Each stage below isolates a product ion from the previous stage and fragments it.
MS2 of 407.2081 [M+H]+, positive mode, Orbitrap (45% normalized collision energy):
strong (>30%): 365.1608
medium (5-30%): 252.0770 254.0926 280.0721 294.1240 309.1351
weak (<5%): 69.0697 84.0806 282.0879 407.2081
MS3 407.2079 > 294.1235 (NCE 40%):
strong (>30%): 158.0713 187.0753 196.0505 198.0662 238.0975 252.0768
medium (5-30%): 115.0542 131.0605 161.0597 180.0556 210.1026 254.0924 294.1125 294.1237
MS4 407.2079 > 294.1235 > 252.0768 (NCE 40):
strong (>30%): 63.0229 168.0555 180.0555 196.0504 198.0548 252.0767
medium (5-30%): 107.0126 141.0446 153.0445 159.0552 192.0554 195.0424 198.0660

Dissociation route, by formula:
C23H27N4O3+ -(C6H11NO)-> C17H16N3O2+ -(C3H6)-> C14H10N3O2+
What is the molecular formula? C23H26N4O3. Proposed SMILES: CC1CCN(C(=O)c2cc(-c3ccc4c(c3)OCCO4)nc3c2cnn3C(C)C)C1.
